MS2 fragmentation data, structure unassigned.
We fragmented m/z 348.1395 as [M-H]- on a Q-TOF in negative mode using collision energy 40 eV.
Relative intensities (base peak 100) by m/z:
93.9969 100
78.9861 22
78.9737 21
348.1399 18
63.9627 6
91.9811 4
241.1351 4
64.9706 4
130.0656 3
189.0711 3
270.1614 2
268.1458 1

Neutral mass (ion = [M-H]-): 348.1395 + 1.0073 = 349.1468 Da.
Mass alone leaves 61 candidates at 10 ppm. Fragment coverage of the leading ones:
C14H24FN3O4S -1.1 ppm, 100%
C17H23N3O3S +2.2 ppm, 98%
C15H28NO4PS -2.5 ppm, 98%
C11H25F2N3O5S -4.4 ppm, 98%
C11H24N7O2PS +5.1 ppm, 100%
Tied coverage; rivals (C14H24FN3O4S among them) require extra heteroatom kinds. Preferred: C17H23N3O3S, +2.2 ppm, RDBE 8.
The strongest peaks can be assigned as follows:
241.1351 C15H17N2O-, loss of C2H5NO2S
93.9969 CH4NO2S-, loss of C16H18N2O
91.9811 CH2NO2S-, loss of C16H20N2O
78.9861 CH3O2S-, loss of C16H19N3O
78.9737 HNO2S-, loss of C17H21N2O
64.9706 HO2S-, loss of C17H21N3O
63.9627 O2S-, loss of C17H22N3O
For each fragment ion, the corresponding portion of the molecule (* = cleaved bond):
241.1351 *C1CCCCN1C(=O)c1cn(C)c2ccccc12
93.9969 *NS(C)(=O)=O
91.9811 *NS(C)(=O)=O
78.9861 *S(C)(=O)=O
Confirmed: Cn1cc(C(=O)N2CCCCC2CNS(C)(=O)=O)c2ccccc21 (C17H23N3O3S).
